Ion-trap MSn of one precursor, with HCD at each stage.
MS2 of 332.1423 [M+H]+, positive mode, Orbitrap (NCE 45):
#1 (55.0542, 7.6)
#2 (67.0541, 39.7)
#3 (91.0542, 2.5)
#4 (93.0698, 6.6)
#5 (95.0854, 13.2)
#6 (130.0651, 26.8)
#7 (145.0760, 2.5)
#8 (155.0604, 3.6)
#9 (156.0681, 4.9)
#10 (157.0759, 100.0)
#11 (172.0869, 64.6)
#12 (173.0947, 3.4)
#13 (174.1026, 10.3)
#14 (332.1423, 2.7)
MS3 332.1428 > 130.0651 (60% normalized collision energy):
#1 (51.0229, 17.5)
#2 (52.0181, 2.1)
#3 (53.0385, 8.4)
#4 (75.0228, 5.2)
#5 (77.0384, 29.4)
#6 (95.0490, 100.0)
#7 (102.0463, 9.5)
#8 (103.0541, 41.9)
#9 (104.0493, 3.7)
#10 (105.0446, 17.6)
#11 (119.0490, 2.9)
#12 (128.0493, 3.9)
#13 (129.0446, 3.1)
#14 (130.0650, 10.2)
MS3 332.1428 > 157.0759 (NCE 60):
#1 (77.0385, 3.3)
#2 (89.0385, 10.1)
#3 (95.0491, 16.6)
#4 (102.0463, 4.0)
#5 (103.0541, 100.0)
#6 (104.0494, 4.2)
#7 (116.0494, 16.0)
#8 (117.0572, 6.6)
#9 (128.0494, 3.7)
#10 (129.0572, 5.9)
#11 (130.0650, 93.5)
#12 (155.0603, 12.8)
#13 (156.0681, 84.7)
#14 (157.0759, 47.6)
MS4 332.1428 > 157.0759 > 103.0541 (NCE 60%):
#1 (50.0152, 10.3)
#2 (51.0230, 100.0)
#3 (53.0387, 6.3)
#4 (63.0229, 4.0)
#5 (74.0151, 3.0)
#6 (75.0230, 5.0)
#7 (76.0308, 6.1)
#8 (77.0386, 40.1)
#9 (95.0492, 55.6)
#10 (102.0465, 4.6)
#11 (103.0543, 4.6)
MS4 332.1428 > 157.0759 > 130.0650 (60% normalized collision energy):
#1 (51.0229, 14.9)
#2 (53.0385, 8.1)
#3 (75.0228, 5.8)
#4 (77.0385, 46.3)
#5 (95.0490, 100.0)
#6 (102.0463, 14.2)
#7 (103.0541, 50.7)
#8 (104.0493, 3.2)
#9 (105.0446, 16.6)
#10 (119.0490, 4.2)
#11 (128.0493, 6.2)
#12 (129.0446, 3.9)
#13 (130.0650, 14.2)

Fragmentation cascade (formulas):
C17H22N3O2S+ -(C7H13NO2S)-> C10H9N2+ -(C2H2N2)-> C8H7+
C17H22N3O2S+ -(C7H13NO2S)-> C10H9N2+ -(CHN)-> C9H8N+
Based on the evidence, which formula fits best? C17H21N3O2S. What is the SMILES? C1C(CS(=O)(=O)NCc2ccccc2-n2ccnc2)CC12CC2.
